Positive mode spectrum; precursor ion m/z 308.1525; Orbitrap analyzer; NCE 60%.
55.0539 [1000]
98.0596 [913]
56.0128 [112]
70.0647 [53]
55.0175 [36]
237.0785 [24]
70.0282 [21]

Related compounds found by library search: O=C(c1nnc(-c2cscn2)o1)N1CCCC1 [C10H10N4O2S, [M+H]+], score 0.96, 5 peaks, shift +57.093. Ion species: [M+H]+. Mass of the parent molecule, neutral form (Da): 307.1451. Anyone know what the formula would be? C16H22ClN3O. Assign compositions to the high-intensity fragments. 98.0596 C5H8NO+, 70.0647 C4H8N+, 56.0128 C2H2NO+, 55.0539 C4H7+, 55.0175 C3H3O+. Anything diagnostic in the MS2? 70.0647 = pyrrolinium (proline/pyrrolidine immonium). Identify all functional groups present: aniline nitrogen, urea, benzene ring, piperazine, pyrrolidine, aryl chloride. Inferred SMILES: Cc1ccc(Cl)cc1N1CCN(C(=O)N2CCCC2)CC1.
